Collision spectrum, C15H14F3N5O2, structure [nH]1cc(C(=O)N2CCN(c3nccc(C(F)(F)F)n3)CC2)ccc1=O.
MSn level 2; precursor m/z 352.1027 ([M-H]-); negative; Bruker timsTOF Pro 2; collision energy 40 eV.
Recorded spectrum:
strong (>30%): 162.028 231.087 352.103
medium (5-30%): 93.022 94.030 163.051
weak (<5%): 120.045 121.016 156.038 161.034 188.043 240.039
CCS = 186.7
